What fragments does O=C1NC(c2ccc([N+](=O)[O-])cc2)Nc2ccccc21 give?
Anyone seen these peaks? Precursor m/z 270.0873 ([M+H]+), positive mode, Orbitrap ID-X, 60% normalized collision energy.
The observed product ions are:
mz <- c(95.049, 105.033, 105.045, 130.028, 152.062, 167.073, 178.065, 179.073, 194.060, 195.068, 206.060, 207.068, 239.058, 253.061)
int <- c(6, 8, 4, 3, 12, 24, 18, 29, 2, 4, 11, 100, 24, 4)
